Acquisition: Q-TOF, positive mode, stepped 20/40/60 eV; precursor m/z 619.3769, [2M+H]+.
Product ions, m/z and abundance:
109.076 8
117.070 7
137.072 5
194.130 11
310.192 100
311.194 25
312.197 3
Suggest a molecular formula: C19H23N3O
Major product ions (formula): 310.192 C19H24N3O+; 194.130 C10H16N3O+; 137.072 C7H9N2O+; 117.070 C9H9+; 109.076 C6H9N2+
Inferred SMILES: Cc1n[nH]c(C)c1CC(=O)N(C1CC1)C1CCc2ccccc21
Identify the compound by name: N-cyclopropyl-N-(2,3-dihydro-1H-inden-1-yl)-2-(3,5-dimethyl-1H-pyrazol-4-yl)acetamide
